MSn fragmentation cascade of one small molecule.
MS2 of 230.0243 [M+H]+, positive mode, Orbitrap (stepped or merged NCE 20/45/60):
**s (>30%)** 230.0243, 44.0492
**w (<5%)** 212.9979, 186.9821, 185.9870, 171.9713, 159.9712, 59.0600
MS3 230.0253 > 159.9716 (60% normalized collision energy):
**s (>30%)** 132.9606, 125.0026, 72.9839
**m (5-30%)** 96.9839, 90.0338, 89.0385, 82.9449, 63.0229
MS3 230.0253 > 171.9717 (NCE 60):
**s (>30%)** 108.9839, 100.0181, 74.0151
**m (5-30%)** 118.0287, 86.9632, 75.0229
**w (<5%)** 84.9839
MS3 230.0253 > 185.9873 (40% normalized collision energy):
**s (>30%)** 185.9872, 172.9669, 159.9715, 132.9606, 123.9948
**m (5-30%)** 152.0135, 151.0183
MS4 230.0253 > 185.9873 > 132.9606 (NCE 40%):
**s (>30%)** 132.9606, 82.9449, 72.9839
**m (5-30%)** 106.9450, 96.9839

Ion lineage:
C9H10Cl2N3+ -(C3H6N2)-> C6H4Cl2N+
C9H10Cl2N3+ -(C2H6N2)-> C7H4Cl2N+
C9H10Cl2N3+ -(CH4N2)-> C8H6Cl2N+ -(C3H3N)-> C5H3Cl2+
- Best-fit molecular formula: C9H9Cl2N3
- Compound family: Benzenoids > Benzene and substituted derivatives > Halobenzenes
- Identify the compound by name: clonidine
- Assigned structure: C1CN=C(Nc2c(Cl)cccc2Cl)N1
